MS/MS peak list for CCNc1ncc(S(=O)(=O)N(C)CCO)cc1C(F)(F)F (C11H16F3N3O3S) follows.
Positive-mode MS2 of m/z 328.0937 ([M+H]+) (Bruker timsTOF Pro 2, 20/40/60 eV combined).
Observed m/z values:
<pre>
121.077, 3
123.036, 7
141.027, 6
143.042, 11
161.033, 3
162.042, 8
163.048, 5
189.065, 5
190.072, 15
205.060, 4
207.075, 13
253.027, 6
255.042, 6
328.096, 100
</pre>
Ion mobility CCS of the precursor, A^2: 168.7
